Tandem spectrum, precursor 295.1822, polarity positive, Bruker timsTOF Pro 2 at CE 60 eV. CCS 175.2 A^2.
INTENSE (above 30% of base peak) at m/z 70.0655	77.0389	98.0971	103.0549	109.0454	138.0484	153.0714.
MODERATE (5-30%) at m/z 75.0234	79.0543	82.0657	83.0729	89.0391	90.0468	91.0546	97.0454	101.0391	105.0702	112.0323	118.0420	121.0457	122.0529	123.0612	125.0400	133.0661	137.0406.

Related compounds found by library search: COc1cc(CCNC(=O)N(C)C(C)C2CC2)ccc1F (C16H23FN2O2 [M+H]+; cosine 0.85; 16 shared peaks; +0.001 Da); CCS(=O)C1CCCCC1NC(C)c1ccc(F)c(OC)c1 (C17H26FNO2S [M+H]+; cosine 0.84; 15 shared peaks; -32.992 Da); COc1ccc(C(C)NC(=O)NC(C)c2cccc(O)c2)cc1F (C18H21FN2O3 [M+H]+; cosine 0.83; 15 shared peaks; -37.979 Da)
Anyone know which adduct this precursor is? [M+H]+
Formula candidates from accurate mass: C18H27ClO (-0.4 ppm), C16H23FN2O2 (+1.9 ppm), C9H20F2N8O (+7.2 ppm), C13H27FN2O2S (-9.5 ppm); 13 CHNOPSFCl formulas within 10 ppm
Deduce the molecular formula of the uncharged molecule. C16H23FN2O2
Which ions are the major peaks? 138.0484 C8H7FO+, 109.0454 C7H6F+, 98.0971 C6H12N+, 77.0389 C6H5+, 70.0655 C4H8N+
Informative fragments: 109.0454 = fluorobenzyl, 91.0546 = benzyl/tropylium, 77.0389 = phenyl
Q: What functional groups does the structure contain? amide, methoxy, secondary amine, benzene ring, piperidine, aryl fluoride
Top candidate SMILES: COc1cc(C(C)NC(=O)C2(C)CCCNC2)ccc1F
What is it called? N-[1-(4-fluoro-3-methoxyphenyl)ethyl]-3-methylpiperidine-3-carboxamide
